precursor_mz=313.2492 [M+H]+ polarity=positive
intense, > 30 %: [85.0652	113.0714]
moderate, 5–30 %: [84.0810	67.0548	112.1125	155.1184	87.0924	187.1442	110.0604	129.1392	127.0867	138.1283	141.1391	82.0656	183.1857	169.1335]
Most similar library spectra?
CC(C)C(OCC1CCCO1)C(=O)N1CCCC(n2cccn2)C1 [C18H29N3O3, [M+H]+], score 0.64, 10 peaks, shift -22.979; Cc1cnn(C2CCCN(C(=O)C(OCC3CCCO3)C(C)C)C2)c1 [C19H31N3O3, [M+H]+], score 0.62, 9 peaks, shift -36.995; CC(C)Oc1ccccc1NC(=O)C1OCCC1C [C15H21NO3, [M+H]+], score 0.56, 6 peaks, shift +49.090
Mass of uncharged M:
312.2413
Formula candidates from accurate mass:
C17H32N2O3 (+2.0 ppm), C17H32F4 (-6.7 ppm), C10H29FN8O2 (+7.0 ppm), C12H30F2N6O (-9.6 ppm), C15H31F3N2O (+9.8 ppm); 6 CHNOPSFCl formulas within 10 ppm
Which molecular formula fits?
C17H32N2O3
Can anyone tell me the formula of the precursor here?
C17H33N2O3+
Fragment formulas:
113.0714 C5H9N2O+; 85.0652 C5H9O+; 84.0810 C5H10N+
Write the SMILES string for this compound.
CC(C)C(OCC1CCCO1)C(=O)N1CC(C)C(N(C)C)C1
Instrument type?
Bruker timsTOF Pro 2
Which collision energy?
40 eV
CCS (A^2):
171.9
